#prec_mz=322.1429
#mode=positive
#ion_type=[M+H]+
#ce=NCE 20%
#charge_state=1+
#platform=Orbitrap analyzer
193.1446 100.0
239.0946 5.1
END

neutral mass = 321.1356
formula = C15H20ClN5O
precursor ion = C15H21ClN5O+
smiles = Cn1ncnc1CN1CCC(COc2ccncc2Cl)CC1
name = 3-chloro-4-({1-[(1-methyl-1H-1,2,4-triazol-5-yl)methyl]piperidin-4-yl}methoxy)pyridine
